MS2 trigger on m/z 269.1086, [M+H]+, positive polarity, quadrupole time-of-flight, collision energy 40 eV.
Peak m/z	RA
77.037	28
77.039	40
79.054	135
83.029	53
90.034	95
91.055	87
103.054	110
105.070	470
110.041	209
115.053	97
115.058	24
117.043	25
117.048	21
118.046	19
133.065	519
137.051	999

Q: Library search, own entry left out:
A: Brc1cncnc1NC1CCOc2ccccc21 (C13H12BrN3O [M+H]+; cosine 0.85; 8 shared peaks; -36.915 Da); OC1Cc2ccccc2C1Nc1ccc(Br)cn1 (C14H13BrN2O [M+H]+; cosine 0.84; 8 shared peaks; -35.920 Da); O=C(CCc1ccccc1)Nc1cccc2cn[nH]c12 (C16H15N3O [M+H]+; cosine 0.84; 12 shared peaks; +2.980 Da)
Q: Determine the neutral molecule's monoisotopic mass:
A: 268.1012
Q: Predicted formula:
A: C16H13FN2O
Q: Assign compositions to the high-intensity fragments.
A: 137.051 C7H6FN2+; 133.065 C9H9O+; 105.070 C8H9+
Q: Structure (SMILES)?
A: N#Cc1ccc(NC2c3ccccc3CC2O)c(F)c1
